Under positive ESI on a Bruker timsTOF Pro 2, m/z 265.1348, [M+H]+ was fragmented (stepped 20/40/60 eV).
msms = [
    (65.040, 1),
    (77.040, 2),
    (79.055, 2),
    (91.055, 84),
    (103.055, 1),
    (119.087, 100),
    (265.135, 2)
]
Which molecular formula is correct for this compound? C17H16N2O
What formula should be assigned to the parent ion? C17H17N2O+
Peak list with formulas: 119.087 C9H11+
Compound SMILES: CC(C)(c1ccccc1)c1nc(-c2ccccc2)no1
Best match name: 3-phenyl-5-(2-phenylpropan-2-yl)-1,2,4-oxadiazole
